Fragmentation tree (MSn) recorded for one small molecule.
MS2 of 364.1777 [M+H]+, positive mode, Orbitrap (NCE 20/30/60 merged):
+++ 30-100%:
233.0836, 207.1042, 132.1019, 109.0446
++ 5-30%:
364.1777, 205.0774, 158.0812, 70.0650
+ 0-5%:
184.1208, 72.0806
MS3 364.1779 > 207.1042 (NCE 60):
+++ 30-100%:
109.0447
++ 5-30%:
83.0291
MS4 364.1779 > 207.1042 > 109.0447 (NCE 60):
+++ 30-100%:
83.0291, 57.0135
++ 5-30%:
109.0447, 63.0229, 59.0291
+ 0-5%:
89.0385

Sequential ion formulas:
C17H23FN5O3+ -(C7H11NO3)-> C10H12FN4+ -(C3H6N4)-> C7H6F+
{"formula": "C17H22FN5O3", "smiles": "Cc1c(NC(=O)N2CC(C)OC(CO)C2)nnn1Cc1cccc(F)c1"}
